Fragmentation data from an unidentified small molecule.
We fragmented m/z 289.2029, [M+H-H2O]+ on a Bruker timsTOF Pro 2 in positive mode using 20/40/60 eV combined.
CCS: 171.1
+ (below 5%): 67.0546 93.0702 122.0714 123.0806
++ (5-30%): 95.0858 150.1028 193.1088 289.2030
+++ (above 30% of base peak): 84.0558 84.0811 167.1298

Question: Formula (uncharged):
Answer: C16H26N4O2
Question: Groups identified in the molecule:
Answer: amide, alcohol, piperidine
Question: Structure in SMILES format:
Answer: Cc1nc(C2CCCCN2C(=O)CC2(O)CCCCC2)n[nH]1
